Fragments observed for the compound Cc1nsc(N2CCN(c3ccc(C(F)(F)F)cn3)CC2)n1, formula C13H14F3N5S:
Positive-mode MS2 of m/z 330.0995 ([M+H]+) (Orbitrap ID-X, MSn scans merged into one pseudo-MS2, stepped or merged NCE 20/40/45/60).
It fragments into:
**s (>30%)** 189.0633 [C8H8F3N2+], 330.0995 [C13H15F3N5S+]
**m (5-30%)** 74.0058, 101.0167 [C3H5N2S+], 142.0437 [C5H8N3S+], 146.0211 [C6H3F3N+], 162.0524, 164.0317, 215.0791 [C10H10F3N2+], 310.0933 [C13H14F2N5S+]
**w (<5%)** 42.0338 [C2H4N+], 43.0417 [C2H5N+], 91.0541, 104.0130, 163.0477 [C6H6F3N2+], 169.0556, 187.0478 [C8H6F3N2+], 230.0901 [C10H11F3N3+]
